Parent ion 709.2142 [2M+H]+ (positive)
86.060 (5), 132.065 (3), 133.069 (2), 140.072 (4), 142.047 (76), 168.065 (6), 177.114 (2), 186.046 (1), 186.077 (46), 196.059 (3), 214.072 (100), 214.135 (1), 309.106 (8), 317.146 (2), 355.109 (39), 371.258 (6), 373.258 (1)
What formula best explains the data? C16H16F2N2O5
Identify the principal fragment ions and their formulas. 214.072 C9H12NO5+; 186.077 C8H12NO4+; 168.065 C8H10NO3+; 86.060 C4H8NO+
Degree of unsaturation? 9
Structural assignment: c1(F)cc(F)cc(N2CC(C(=O)N3CCOC(C(=O)O)C3)CC2=O)c1
Instrument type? Bruker timsTOF Pro 2
Collision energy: 60 eV
Collision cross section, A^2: 243.8
